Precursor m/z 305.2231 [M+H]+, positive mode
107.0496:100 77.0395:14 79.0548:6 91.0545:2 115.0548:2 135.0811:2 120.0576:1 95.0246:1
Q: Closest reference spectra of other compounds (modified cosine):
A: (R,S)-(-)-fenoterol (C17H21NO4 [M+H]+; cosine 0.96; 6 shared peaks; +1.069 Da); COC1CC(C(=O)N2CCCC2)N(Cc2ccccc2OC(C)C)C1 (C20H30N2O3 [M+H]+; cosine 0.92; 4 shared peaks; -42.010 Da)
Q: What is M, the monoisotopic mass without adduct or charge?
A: 304.2151
Q: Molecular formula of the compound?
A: C18H28N2O2
Q: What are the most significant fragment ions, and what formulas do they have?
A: 107.0496 C7H7O+; 79.0548 C6H7+; 77.0395 C6H5+
Q: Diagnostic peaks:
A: 107.0496 = hydroxybenzyl; 91.0545 = benzyl/tropylium; 77.0395 = phenyl
Q: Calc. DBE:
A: 6
Q: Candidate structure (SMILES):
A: CC(Cc1ccc(O)cc1)NC(=O)N(C)C1CCCCCC1
Q: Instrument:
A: Bruker timsTOF Pro 2
Q: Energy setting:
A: 60 eV
Q: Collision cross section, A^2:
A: 173.6
